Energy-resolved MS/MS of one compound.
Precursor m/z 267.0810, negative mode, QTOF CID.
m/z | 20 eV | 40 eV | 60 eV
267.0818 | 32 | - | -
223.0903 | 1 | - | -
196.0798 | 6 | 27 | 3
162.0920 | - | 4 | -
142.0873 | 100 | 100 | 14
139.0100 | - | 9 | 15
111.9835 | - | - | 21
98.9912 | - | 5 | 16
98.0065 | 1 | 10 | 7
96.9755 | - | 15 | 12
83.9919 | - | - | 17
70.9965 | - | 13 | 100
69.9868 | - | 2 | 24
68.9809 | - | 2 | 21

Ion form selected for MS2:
[M-H]-
What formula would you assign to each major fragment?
142.0873 C7H12NO2-; 139.0100 C6H5NOS-; 98.0065 C4H4NS-; 83.9919 C3H2NS-; 68.9809 C3HS-
Elemental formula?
C12H16N2O3S
Name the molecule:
2-{1-[2-(1,3-thiazol-4-yl)acetyl]piperidin-4-yl}acetic acid
Structure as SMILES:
O=C(O)CC1CCN(C(=O)Cc2cscn2)CC1
